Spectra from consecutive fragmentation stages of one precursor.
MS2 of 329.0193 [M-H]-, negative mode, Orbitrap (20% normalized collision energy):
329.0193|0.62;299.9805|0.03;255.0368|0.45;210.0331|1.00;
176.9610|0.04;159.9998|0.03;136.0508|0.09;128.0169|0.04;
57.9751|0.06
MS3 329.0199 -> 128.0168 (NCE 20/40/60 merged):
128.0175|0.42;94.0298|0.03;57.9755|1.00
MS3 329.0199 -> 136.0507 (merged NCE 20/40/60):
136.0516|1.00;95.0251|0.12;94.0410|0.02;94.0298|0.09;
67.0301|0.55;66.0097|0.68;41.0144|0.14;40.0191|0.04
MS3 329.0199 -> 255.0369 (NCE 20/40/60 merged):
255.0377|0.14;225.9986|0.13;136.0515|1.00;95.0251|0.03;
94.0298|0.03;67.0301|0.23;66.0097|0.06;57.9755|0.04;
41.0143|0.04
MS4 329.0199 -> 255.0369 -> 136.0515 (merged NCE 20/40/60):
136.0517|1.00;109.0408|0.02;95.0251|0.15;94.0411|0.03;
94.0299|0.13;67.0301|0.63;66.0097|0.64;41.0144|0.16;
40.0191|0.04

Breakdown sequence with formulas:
C11H13N4O2S3- -(C6H7N3OS2)-> C5H6NOS-
Question: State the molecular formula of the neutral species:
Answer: C11H14N4O2S3
Question: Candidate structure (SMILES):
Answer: O=C(CSc1nc(C)c(C)o1)Nc1nnc(SCC)s1
